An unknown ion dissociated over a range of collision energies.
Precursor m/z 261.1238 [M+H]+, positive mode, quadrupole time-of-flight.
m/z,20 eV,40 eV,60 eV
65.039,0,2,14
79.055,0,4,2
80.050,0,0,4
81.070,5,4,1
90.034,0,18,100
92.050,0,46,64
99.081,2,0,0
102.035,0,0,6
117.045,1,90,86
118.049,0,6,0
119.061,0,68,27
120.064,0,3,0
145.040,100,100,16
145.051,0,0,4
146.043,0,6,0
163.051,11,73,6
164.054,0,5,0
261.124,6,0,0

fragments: 163.051 C8H7N2O2+; 145.040 C8H5N2O+; 119.061 C7H7N2+; 117.045 C7H5N2+; 65.039 C5H5+
formula: C14H16N2O3
name: (oxan-3-yl)methyl 1H-indazole-4-carboxylate
smiles: O=C(OCC1CCCOC1)c1cccc2[nH]ncc12
